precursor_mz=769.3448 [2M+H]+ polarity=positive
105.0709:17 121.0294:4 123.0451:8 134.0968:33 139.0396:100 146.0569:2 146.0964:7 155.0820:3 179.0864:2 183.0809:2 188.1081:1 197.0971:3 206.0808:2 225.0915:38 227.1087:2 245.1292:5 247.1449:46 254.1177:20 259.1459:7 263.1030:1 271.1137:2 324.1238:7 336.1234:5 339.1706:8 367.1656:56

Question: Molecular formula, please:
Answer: C21H24N2O5
Question: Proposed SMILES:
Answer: Cc1oc(CN(C)C(=O)C2CC(=O)N(CCc3ccccc3)C2)cc1C(=O)O
Question: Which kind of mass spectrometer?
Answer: Bruker timsTOF Pro 2
Question: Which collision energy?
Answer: 60 eV
Question: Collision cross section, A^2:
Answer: 264.3
